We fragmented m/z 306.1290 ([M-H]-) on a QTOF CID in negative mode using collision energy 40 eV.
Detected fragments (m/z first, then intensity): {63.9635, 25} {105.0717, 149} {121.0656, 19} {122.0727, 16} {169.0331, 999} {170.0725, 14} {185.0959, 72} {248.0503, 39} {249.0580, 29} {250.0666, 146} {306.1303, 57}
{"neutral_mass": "307.1354", "precursor_ion": "C15H20N3O2S-", "fragments": "250.0666 C11H12N3O2S-; 248.0503 C11H10N3O2S-; 169.0331 C8H9O2S-; 105.0717 C8H9-", "neutral_losses": "C4H8 (butene) to 250.0666", "formula": "C15H21N3O2S", "rdbe": "7", "groups": "aniline nitrogen, sulfonamide, benzene ring, pyrazole", "name": "N-(1-tert-butyl-1H-pyrazol-5-yl)-4-ethylbenzene-1-sulfonamide", "smiles": "CCc1ccc(S(=O)(=O)Nc2ccnn2C(C)(C)C)cc1"}
